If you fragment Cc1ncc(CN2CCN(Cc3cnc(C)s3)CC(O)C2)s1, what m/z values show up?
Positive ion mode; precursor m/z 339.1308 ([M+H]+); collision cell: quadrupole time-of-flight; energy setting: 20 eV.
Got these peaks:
+++, over 30%: m/z 112.022	228.117	339.131
++, 5 to 30%: m/z 226.101	240.117
+, up to 5%: m/z 114.018	115.087	117.103	129.103	210.107	211.038	223.038
CCS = 176.1
